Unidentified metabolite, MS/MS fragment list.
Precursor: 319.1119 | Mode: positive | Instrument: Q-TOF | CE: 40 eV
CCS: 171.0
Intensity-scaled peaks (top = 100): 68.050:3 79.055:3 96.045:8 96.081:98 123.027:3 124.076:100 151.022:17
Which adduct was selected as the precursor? [M+H]+. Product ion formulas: 151.022 C8H7OS+, 124.076 C7H10NO+, 96.081 C6H10N+. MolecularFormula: C16H18N2O3S. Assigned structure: O=C(NC1CC(=O)N(C2CC2)C1)C1CSc2ccccc2O1.
